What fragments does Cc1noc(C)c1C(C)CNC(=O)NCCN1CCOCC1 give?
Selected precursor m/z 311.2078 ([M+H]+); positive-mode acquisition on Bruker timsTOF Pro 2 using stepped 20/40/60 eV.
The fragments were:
311.208 100
224.140 56
157.097 48
138.092 41
131.118 23
114.092 37
96.081 22
95.073 5
94.066 3
87.056 16
84.081 2
81.058 5
80.050 4
79.055 3
70.066 3
Collision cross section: 165.5
